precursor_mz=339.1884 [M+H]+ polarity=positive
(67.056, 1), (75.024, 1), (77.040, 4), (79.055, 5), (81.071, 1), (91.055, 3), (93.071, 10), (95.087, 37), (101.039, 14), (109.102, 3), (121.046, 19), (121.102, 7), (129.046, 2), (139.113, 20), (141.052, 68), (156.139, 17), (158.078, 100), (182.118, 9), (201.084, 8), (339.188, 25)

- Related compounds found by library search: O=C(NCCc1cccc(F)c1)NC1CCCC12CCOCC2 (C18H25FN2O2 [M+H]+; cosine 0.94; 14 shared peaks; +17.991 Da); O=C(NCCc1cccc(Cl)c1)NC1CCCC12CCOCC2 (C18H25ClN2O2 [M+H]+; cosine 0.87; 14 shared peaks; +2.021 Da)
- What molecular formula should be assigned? C18H24F2N2O2
- Name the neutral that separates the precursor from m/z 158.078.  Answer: C10H15NO2
- Connectivity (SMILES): O1CCC2(CCCC2NC(=O)NCCc2cc(F)ccc2F)CC1
- Instrument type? Bruker timsTOF Pro 2
- Energy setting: stepped 20/40/60 eV
- CCS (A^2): 173.5
